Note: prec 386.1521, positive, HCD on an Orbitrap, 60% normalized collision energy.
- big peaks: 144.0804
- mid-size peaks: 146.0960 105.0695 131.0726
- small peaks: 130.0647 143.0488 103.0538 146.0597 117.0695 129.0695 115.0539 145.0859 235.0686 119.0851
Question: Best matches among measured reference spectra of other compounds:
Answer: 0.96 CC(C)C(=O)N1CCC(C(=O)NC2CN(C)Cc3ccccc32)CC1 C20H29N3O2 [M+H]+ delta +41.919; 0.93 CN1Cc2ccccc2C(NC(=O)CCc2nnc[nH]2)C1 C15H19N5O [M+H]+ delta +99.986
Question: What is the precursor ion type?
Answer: [M+H]+
Question: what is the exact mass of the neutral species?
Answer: 385.1460
Question: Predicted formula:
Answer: C20H23N3O3S
Question: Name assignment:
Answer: N-(2-methyl-1,2,3,4-tetrahydroisoquinolin-4-yl)-7-sulfamoyl-2,3-dihydro-1H-indene-5-carboxamide
Question: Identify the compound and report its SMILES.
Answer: CN1Cc2ccccc2C(NC(=O)c2cc3c(c(S(N)(=O)=O)c2)CCC3)C1
